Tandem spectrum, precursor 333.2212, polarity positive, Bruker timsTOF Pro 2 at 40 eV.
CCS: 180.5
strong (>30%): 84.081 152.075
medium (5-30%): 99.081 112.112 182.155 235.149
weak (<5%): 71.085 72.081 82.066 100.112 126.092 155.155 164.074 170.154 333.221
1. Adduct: [M+H]+
2. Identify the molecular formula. C16H32N2O3S
3. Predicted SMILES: CC(C)(C)CC(=O)N1CCC(NCC(C)(C)S(C)(=O)=O)CC1
4. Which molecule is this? 1-{4-[(2-methanesulfonyl-2-methylpropyl)amino]piperidin-1-yl}-3,3-dimethylbutan-1-one
